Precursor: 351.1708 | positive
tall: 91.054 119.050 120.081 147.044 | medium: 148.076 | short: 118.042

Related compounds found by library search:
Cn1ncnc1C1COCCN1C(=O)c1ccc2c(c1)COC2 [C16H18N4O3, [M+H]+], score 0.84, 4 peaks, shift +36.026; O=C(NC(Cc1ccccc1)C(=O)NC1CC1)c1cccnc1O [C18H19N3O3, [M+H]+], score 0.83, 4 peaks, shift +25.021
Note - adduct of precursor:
[M+H]+
State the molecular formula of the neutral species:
C21H22N2O3
Deduce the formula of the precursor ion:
C21H23N2O3+
Which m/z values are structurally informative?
91.054 = benzyl/tropylium
What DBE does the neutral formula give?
12
Tentative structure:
CNC(=O)c1ccc(CN(C(=O)c2ccc3c(c2)COC3)C2CC2)cc1
Instrument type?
Bruker timsTOF Pro 2
CE:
40 eV
CCS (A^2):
187.8
